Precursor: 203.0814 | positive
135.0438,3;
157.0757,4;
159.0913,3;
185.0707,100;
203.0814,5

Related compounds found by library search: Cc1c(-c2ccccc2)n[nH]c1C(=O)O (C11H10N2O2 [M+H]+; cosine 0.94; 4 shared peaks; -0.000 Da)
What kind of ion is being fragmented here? [M+H]+
Which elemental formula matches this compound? C11H10N2O2
Precursor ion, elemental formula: C11H11N2O2+
Which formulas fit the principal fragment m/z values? 185.0707 C11H9N2O+, 157.0757 C10H9N2+
Identify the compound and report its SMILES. Cc1ccn(-c2ccccc2C(=O)O)n1
Which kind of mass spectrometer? Orbitrap ID-X
Collision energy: NCE 30
